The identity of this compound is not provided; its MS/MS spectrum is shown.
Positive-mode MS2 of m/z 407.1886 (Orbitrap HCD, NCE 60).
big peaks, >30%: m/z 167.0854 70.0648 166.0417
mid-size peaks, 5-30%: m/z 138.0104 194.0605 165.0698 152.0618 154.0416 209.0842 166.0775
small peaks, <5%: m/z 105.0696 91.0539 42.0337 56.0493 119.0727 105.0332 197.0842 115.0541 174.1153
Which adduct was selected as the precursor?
[M+H]+
So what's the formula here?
C25H27ClN2O
What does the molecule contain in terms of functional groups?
alcohol, tertiary amine, aniline nitrogen, benzene ring, piperazine, aryl chloride
Structure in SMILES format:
OC(CN1CCN(c2cccc(Cl)c2)CC1)C(c1ccccc1)c1ccccc1
